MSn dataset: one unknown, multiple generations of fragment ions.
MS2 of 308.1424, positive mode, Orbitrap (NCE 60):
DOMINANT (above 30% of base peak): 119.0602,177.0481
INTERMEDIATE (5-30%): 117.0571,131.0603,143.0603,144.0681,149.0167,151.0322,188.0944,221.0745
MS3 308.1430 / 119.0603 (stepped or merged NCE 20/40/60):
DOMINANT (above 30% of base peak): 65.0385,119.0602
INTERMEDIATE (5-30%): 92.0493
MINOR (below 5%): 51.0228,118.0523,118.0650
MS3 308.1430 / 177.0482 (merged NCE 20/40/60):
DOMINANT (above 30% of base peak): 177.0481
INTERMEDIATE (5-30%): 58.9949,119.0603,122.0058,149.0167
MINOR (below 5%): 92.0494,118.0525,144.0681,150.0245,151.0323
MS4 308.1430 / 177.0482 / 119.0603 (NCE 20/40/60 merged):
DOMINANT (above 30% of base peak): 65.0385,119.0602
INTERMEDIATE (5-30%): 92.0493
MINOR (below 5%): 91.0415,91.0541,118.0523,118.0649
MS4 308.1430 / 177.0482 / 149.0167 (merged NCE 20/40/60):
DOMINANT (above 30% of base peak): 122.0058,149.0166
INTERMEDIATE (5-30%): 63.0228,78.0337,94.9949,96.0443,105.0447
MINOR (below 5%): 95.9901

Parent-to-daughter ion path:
C15H22N3O2S+, minus C8H15NO2S gives C7H7N2+
C15H22N3O2S+, minus C6H13NO2 gives C9H9N2S+, minus C2H2S gives C7H7N2+
C15H22N3O2S+, minus C6H13NO2 gives C9H9N2S+, minus C2H4 gives C7H5N2S+
- Name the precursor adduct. [M+H]+
- Formula: C15H21N3O2S
- Deduced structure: CCCC(=O)NC(=S)Nc1ccccc1N1CCOCC1
